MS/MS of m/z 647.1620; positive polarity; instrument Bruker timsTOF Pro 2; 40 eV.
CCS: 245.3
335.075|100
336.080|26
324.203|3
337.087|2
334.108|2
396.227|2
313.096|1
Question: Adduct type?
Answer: [2M+Na]+
Question: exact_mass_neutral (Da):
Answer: 312.0859
Question: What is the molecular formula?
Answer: C15H12N4O4
Question: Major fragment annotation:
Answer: 335.075 C15H12N4NaO4+
Question: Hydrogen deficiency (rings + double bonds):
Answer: 12
